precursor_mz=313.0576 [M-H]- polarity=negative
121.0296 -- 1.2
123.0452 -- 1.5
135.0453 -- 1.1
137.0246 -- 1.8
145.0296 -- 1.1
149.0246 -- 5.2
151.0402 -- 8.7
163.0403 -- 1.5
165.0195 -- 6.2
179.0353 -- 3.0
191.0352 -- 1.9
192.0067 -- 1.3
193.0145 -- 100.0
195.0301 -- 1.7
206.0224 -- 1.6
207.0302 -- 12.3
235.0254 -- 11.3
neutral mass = 314.0638
candidate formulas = C14H18O4S2 (+0.7 ppm), C14H10N4O5 (-0.8 ppm), C14H16ClFN2OS (-2.3 ppm), C13H14O9 (+3.5 ppm); 35 CHNOPSFCl formulas within 5 ppm
formula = C13H14O9
precursor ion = C13H13O9-
np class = Shikimates and Phenylpropanoids; Coumarins
name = Norbergenin
smiles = O=C1OC2C(OC(CO)C(O)C2O)c2c1cc(O)c(O)c2O
reported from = Ardisia japonica, Mallotus philippinensis, Mallotus japonicus and others
instrument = Orbitrap ID-X
collision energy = NCE 45
